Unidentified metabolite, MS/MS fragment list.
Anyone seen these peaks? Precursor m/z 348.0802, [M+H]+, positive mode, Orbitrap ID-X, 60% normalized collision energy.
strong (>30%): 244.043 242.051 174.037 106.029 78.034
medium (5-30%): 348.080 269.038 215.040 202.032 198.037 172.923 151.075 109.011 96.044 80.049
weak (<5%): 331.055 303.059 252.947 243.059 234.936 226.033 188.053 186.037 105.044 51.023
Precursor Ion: C19H14N3O2S+
Fragments: 242.051 C13H10N2OS+; 106.029 C6H4NO+; 78.034 C5H4N+
Formula: C19H13N3O2S
Rdbe: 15
Smiles: O=C(Nc1ccc(-c2nc3ccccc3s2)c(O)c1)c1cccnc1
Name: N-[4-(1,3-benzothiazol-2-yl)-3-hydroxyphenyl]nicotinamide
